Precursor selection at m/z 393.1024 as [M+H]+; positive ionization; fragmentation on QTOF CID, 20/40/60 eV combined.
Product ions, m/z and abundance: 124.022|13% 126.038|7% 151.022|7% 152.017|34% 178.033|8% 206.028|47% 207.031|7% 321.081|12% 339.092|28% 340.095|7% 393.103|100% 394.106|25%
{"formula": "C20H16N4O3S", "smiles": "c1cc(Oc2cnccn2)ccc1NC(=O)c1ccc2c(c1)NC(=O)CCS2"}
